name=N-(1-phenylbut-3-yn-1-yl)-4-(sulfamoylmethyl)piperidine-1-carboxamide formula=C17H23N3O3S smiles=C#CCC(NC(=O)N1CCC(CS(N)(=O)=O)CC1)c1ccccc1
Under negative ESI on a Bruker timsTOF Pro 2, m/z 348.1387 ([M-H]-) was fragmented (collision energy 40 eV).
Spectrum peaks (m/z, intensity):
78.973 11 HNO2S-
79.981 33 H2NO2S-
177.071 100 C6H13N2O2S-
CCS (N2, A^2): 190.0
